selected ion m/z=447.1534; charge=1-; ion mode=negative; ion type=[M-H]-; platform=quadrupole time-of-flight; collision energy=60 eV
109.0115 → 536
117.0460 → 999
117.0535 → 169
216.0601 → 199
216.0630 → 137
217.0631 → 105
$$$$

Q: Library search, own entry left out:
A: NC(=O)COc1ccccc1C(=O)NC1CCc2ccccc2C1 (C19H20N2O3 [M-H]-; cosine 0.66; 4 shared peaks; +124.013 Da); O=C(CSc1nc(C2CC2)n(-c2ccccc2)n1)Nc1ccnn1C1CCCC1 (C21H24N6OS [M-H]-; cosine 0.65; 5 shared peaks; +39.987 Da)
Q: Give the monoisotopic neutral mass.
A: 448.1603
Q: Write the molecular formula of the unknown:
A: C21H28N4O3S2
Q: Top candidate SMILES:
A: CC(C)CN(C(=O)CSc1nc(C2CC2)n(-c2ccccc2)n1)C1CCS(=O)(=O)C1
